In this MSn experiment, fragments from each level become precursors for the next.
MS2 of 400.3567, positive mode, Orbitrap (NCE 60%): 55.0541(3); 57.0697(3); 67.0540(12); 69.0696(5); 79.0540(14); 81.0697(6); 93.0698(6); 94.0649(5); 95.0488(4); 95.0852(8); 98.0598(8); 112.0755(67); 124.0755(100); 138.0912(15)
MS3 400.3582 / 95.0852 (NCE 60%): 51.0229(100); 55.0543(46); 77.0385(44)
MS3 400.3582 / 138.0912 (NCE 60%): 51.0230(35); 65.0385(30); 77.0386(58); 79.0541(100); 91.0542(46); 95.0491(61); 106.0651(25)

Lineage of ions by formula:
C27H46NO+, minus C20H35NO gives C7H11+
C27H46NO+, minus C19H34 gives C8H12NO+
Q: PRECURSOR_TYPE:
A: [M+H]+
Q: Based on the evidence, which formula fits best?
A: C27H45NO
Q: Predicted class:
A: Lipids and lipid-like molecules / Steroids and steroid derivatives
Q: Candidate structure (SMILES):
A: CC(C)CCCC(C)C1CCC2C3CCC4=CC(=NO)CCC4(C)C3CCC12C
Q: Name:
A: Olesoxime
